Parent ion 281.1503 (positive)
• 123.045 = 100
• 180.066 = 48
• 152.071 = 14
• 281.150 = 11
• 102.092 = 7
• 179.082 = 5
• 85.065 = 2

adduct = [M+H]+
formula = C14H20N2O4
precursor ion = C14H21N2O4+
smiles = Cc1cc(C(=O)NCC(=O)NC2(C)CCOC2)c(C)o1
name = 2-[(2,5-dimethylfuran-3-yl)formamido]-N-(3-methyloxolan-3-yl)acetamide
instrument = Bruker timsTOF Pro 2
collision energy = 20 eV
ccs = 167.8
